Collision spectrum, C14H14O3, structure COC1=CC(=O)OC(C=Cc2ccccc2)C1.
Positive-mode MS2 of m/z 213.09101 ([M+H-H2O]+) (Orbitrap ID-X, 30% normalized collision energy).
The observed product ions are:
<pre>
pico m/z 213.09050, int. 0.421;
pico m/z 198.06686, int. 0.144;
pico m/z 185.09555, int. 0.281;
pico m/z 181.06450, int. 0.371;
pico m/z 170.07225, int. 0.385;
pico m/z 153.06938, int. 1.000;
pico m/z 152.06163, int. 0.194;
pico m/z 55.01756, int. 0.203
</pre>
